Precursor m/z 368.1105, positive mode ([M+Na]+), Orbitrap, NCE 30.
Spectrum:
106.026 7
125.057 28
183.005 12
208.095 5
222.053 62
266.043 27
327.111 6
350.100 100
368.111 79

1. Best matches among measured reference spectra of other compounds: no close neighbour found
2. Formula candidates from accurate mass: C14H15F4N5O (0.0 ppm), C18H19NO6 (+0.1 ppm), C13H20ClN5O4 (+2.6 ppm), C11H16FN7O5 (+4.6 ppm), C12H20F4N3O2P (-4.8 ppm); 34 CHNOPSFCl formulas within 5 ppm
3. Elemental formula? C18H19NO6
4. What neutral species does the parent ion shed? H2O (water) to 350.100
5. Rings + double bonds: 10
6. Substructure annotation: ester; ketone; alcohol; benzene ring
7. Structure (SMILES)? CC1=C(C(=O)OCC2CCCO2)C2(O)C(=O)c3ccccc3C2(O)N1
